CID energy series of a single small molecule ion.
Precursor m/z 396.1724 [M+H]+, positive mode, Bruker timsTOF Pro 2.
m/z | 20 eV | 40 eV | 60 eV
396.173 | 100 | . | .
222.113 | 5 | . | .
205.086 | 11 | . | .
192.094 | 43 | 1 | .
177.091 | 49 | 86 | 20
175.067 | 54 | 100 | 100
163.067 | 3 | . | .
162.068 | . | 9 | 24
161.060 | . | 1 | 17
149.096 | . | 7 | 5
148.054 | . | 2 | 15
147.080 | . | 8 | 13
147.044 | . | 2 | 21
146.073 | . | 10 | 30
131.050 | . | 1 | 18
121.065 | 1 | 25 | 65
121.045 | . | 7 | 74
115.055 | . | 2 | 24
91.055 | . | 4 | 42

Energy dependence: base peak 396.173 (C22H23FN3O3+) at low CE -> 175.067 (C10H8FN2+) at high CE.
Q: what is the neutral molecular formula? C22H22FN3O3
Compound: 2-(2,5-dimethoxyphenyl)-N-{[4-(4-fluorophenyl)-1H-imidazol-2-yl]methyl}cyclopropane-1-carboxamide
SMILES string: COc1ccc(OC)c(C2CC2C(=O)NCc2nc(-c3ccc(F)cc3)c[nH]2)c1
